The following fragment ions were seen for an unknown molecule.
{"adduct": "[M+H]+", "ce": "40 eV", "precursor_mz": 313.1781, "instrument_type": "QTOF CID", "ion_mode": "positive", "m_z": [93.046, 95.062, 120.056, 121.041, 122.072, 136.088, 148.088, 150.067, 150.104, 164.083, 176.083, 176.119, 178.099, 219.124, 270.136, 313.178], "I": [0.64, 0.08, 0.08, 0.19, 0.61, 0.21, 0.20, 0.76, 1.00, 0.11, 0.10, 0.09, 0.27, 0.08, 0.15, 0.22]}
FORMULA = C16H20N6O
SMILES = Cc1ccc(N2CCCN(C(=O)c3ccnc(C)n3)CC2)nn1
